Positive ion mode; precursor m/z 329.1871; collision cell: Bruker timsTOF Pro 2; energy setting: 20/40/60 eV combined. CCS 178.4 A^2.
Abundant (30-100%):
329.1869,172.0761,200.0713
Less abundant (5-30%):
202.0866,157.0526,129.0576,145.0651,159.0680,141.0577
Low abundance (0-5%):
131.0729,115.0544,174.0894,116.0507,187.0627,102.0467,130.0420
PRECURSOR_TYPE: [M+H]+
Best-matching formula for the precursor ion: C19H25N2O3+
Which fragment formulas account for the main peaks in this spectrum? 202.0866 C12H12NO2+; 200.0713 C12H10NO2+; 172.0761 C11H10NO+
Can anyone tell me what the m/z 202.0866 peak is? C12H12NO2+
What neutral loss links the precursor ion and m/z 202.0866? C7H13NO
What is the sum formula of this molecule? C19H24N2O3
Compound: N-ethyl-7-methoxy-2-methyl-N-[(oxolan-3-yl)methyl]quinoline-3-carboxamide
Give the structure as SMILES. CCN(CC1CCOC1)C(=O)c1cc2ccc(OC)cc2nc1C
